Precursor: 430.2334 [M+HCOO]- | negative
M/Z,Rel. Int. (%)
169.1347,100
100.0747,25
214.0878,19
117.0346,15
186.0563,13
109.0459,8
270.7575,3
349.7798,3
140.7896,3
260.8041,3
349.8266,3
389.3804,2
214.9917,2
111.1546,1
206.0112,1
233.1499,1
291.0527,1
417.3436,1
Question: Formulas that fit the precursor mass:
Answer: C22H31N3O3 (-3.5 ppm), C23H29F2N3 (+5.8 ppm), C16H37FN3O2PS (+6.2 ppm), C21H36ClNO3 (-8.2 ppm); 42 CHNOPSFCl formulas within 10 ppm
Question: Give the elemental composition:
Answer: C22H31N3O3
Question: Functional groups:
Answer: amide; benzene ring; piperidine; pyrrolidine
Question: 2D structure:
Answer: C(CC)NC(=O)C1CCCN(C(=O)C2CCCN2C(=O)Cc2ccccc2)C1
Question: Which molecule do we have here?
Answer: 1-[1-(2-phenylacetyl)pyrrolidine-2-carbonyl]-N-propylpiperidine-3-carboxamide
Question: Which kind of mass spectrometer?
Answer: Bruker timsTOF Pro 2
Question: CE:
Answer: 60 eV
Question: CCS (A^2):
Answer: 202.1
